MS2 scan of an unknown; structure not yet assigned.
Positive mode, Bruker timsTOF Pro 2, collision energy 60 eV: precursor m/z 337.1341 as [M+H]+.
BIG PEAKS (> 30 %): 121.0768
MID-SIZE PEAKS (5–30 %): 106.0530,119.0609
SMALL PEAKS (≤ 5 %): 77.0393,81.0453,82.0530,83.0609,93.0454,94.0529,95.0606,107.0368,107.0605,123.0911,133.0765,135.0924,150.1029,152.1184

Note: [M+H]+ assumed; M = 337.1341 - 1.0073 = 336.1268 Da.
Formula: C15H20N4O3S, +3.6 ppm, RDBE 8 (one of 61 candidates at 10 ppm).
Product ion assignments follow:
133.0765 C8H9N2+, loss of C7H12N2O3S
121.0768 C7H9N2+, loss of C8H12N2O3S
119.0609 C7H7N2+, loss of C8H14N2O3S
107.0605 C6H7N2+, loss of C9H14N2O3S
106.0530 C6H6N2+, loss of C9H15N2O3S
Give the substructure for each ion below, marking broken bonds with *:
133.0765 *CC1CCn2ccnc2C1
121.0768 *C1CCn2ccnc2C1
119.0609 *C1CCn2ccnc2C1
107.0605 *CCn1ccnc1C*
Answer: C15H20N4O3S, CCOc1ccc(S(=O)(=O)NCC2CCn3ccnc3C2)cn1
